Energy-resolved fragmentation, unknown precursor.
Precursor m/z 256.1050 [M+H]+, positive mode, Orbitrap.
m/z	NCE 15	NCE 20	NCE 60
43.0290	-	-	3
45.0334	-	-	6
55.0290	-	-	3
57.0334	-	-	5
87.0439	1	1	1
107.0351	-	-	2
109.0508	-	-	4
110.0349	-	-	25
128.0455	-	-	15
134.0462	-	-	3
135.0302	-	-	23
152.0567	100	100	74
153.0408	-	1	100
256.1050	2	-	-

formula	C9H13N5O4
class	Purines and purine derivatives
np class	Alkaloids; Pseudoalkaloids
name	Ganciclovir
smiles	Nc1nc(=O)c2ncn(COC(CO)CO)c2[nH]1
reported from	Homo sapiens, Acremonium persicinum
